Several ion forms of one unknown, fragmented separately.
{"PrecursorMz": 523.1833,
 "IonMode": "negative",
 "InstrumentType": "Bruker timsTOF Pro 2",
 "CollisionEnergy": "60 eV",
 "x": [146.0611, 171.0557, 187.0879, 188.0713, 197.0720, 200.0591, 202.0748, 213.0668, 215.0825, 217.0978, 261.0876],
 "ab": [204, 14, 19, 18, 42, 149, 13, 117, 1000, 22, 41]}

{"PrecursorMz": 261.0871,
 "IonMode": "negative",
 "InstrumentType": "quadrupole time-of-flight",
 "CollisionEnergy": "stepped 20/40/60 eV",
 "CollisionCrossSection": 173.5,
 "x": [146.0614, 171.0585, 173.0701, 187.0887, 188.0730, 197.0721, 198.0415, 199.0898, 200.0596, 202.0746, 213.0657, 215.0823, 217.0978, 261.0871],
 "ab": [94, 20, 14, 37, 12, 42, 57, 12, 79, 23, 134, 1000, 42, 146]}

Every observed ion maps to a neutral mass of 262.0953 from 523.1833 as [2M-H]-; 262.0944 from 261.0871 as [M-H]-.
Question: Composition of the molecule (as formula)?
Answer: C13H14N2O4
Question: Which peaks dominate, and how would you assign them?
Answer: from the [2M-H]- precursor, 215.0825 C12H11N2O2-, 213.0668 C12H9N2O2-, 200.0591 C11H8N2O2-, 197.0720 C12H9N2O-, 146.0611 C9H8NO-
Question: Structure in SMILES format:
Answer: CN(CC(=O)O)C(=O)c1ccc2c(c1)CCC(=O)N2
Question: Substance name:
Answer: 2-[N-methyl-1-(2-oxo-1,2,3,4-tetrahydroquinolin-6-yl)formamido]acetic acid
